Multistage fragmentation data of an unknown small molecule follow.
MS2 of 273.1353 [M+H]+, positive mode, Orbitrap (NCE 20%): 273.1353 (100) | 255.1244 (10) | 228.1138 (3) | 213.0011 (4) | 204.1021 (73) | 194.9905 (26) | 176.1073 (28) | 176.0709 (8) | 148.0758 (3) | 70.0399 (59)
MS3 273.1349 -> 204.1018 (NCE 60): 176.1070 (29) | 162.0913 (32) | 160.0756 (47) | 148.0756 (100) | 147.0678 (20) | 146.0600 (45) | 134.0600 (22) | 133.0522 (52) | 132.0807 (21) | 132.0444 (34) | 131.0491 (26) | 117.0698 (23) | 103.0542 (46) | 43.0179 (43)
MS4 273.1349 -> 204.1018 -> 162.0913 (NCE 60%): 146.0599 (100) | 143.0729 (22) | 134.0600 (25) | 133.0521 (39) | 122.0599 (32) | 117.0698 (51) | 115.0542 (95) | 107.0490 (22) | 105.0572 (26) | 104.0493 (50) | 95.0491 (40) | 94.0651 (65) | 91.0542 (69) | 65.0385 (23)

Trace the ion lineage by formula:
C14H17N4O2+ -(C2H3N3)-> C12H14NO2+ -(C2H2O)-> C10H12NO+
formula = C14H16N4O2
smiles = CC(C(=O)N1CCCc2cccc(O)c21)n1cncn1
